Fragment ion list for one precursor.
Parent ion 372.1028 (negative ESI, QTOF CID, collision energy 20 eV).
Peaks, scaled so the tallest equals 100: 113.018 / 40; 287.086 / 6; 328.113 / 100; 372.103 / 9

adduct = [M-H]-
formula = C18H19N3O4S
smiles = CC(c1ccccc1)N1CC(C(=O)NCc2nc(C(=O)O)cs2)CC1=O
